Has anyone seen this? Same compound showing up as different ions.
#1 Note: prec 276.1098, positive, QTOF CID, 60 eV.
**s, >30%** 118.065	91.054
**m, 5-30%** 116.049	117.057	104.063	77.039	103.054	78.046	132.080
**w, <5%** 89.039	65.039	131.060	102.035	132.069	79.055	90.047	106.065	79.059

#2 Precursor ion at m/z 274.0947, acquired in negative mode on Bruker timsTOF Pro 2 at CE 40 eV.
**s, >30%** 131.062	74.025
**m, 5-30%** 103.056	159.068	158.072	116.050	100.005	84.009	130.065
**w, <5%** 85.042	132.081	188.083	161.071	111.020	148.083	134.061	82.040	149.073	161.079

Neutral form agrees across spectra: 275.1025 from 276.1098 as [M+H]+; 275.1020 from 274.0947 as [M-H]-.
Write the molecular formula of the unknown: C12H13N5O3
Key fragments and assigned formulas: from the [M+H]+ precursor, 91.054 C7H7+; 89.039 C7H5+; 78.046 C6H6+; 77.039 C6H5+
Identify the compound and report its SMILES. Cc1ccc(-c2nnn(CC(=O)NCC(=O)O)n2)cc1
